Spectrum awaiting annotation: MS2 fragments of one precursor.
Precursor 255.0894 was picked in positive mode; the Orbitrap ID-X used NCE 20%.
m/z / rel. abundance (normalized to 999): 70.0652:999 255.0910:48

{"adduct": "[M+H]+", "formula": "C12H15ClN2O2", "smiles": "COc1ccc(Cl)cc1NC(=O)C1CCCN1", "name": "N-(2-Methoxy-5-chlorophenyl)-L-prolinamide"}
